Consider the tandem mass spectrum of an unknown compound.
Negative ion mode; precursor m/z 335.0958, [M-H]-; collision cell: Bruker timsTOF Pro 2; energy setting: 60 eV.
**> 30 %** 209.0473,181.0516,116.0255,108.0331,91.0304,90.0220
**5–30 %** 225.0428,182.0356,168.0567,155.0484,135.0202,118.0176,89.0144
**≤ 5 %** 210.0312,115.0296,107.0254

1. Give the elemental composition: C18H13FN4O2
2. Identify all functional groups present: amide, nitrile, benzene ring, pyridine, aryl fluoride
3. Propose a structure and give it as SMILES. Fc1ccc(Cn2cccc(NC(=O)c3cc(C#N)c[nH]3)c2=O)cc1
